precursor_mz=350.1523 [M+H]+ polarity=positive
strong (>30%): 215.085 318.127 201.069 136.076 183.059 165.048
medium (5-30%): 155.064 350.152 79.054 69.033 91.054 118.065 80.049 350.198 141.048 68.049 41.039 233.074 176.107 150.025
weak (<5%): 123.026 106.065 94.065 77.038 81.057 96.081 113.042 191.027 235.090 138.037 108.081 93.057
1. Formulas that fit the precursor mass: C12H24ClN7OS (-0.4 ppm), C11H26Cl2FN5O2 (+0.8 ppm), C17H23N3O3S (-2.8 ppm), C15H22F3N3OS (+4.2 ppm); 33 CHNOPSFCl formulas within 5 ppm
2. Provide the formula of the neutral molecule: C17H23N3O3S
3. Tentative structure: COC(=O)c1nc(NC(=O)CCCn2cccc2)sc1CC(C)C
4. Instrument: Orbitrap ID-X, MSn scans merged into one pseudo-MS2
5. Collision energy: merged NCE 20/30/40/60
